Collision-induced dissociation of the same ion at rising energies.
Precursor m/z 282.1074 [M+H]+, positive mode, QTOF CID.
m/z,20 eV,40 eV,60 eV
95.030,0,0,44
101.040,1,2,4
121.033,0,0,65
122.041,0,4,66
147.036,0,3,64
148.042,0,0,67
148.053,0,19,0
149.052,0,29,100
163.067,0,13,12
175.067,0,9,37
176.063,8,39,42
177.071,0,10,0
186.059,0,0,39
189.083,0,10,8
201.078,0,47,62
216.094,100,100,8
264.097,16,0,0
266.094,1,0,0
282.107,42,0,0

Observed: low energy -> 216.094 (C12H11FN3+) base peak; high energy -> 149.052 (C8H6FN2+) base peak.
What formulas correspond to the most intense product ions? 264.097 C13H15FN3S+, 216.094 C12H11FN3+, 186.059 C11H7FN2+, 176.063 C9H7FN3+, 149.052 C8H6FN2+, 148.042 C8H5FN2+, 147.036 C8H4FN2+
Based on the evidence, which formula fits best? C13H16FN3OS
Suggested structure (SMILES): CSCC(C)(O)CNc1ncnc2ccc(F)cc12
